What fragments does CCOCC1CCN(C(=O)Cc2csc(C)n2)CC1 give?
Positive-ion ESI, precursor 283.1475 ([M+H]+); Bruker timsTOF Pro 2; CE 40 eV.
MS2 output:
M/Z | 144.1388 | 140.0175 | 112.0222 | 98.0970 | 70.9959
norm. int. | 0.11 | 0.03 | 1.00 | 0.94 | 0.08
